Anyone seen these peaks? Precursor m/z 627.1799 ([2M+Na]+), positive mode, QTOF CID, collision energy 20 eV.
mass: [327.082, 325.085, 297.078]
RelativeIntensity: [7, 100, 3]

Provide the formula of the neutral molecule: C13H14N6OS. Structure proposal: c1(SCc2nnc(C)o2)nnnn1-c1cc(C)cc(C)c1.
